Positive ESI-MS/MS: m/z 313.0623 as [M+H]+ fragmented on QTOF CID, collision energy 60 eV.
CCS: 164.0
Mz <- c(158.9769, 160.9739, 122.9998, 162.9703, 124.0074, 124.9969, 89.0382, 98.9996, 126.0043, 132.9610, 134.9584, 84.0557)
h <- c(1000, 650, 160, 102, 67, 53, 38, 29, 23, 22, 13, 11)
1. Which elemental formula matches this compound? C13H14Cl2N4O
2. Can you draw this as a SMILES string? c1cc(Cl)c(CC(=O)NCCn2cnnc2C)cc1Cl
